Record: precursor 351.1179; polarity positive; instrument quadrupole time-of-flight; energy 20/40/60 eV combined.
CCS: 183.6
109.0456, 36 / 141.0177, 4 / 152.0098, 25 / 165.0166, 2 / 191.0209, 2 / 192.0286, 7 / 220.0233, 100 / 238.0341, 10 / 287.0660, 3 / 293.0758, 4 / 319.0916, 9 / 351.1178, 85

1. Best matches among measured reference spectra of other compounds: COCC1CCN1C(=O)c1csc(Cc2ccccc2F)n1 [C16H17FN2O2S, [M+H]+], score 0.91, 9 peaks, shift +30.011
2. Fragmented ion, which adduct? [M+H]+
3. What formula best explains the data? C17H19FN2O3S
4. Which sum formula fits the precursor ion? C17H20FN2O3S+
5. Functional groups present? amide, methoxy, benzene ring, pyrrolidine, thiazole, aryl fluoride
6. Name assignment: 4-[(3R,4S)-3,4-dimethoxypyrrolidine-1-carbonyl]-2-[(4-fluorophenyl)methyl]-1,3-thiazole
7. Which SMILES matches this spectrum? COC1CN(C(=O)c2csc(Cc3ccc(F)cc3)n2)CC1OC
